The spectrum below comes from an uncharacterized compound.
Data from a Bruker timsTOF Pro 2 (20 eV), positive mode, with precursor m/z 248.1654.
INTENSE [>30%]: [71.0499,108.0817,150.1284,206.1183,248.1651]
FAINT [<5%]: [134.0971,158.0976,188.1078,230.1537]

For [M+H]+ the neutral molecule weighs 248.1654 - 1.0073 = 247.1581.
With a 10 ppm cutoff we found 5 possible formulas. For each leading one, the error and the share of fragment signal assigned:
C8H21N7S +0.8 ppm, 0%
C15H21NO2 +3.6 ppm, 62%
C10H22ClN5 +7.1 ppm, 0%
C8H18FN7O +9.9 ppm, 23%
On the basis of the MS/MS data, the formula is C15H21NO2 (+3.6 ppm; 6 rings and double bonds).
Fragments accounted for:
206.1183 C12H16NO2+, loss of propene (C3H6)
150.1284 C10H16N+, loss of C5H6O2
108.0817 C7H10N+, loss of C8H12O2
71.0499 C4H7O+, loss of C11H15NO
Observed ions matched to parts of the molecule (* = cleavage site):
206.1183 *c1cccc(C)c1NC(=O)C1CCCO1
150.1284 *Nc1c(C)cccc1C(C)C
108.0817 *Nc1c(*)cccc1C
71.0499 *C1CCCO1
What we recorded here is N-[2-methyl-6-(propan-2-yl)phenyl]oxolane-2-carboxamide, with formula C15H21NO2 and SMILES Cc1cccc(C(C)C)c1NC(=O)C1CCCO1.
